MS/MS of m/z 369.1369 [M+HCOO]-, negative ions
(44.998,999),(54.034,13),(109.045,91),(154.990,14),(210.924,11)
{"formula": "C18H17FN4O", "precursor_ion": "C19H18FN4O3-", "smiles": "Cn1nc(-c2ccccn2)cc1CNC(=O)Cc1ccc(F)cc1", "instrument": "Orbitrap ID-X", "collision_energy": "NCE 60"}
